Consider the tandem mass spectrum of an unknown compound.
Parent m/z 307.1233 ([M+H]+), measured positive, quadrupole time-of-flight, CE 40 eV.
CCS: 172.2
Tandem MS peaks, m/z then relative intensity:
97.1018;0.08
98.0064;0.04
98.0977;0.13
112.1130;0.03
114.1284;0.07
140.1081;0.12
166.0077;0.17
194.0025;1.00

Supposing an [M+H]+ ion, M works out to 307.1233 - 1.0073 = 306.1160 Da.
Accurate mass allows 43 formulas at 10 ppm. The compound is C14H18N4O2S (+3.2 ppm, 8 rings plus double bonds).
Top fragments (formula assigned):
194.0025 C7H4N3O2S+, loss of C7H15N
166.0077 C6H4N3OS+, loss of C8H15NO
140.1081 C8H14NO+, loss of C6H5N3OS
114.1284 C7H16N+, loss of C7H3N3O2S
112.1130 C7H14N+, loss of C7H5N3O2S
98.0977 C6H12N+, loss of C8H7N3O2S
97.1018 C7H13+, loss of C7H6N4O2S
Spectrum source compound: CC1CCN(C(=O)Nc2nnc(-c3ccco3)s2)CC1C, C14H18N4O2S.
Isomers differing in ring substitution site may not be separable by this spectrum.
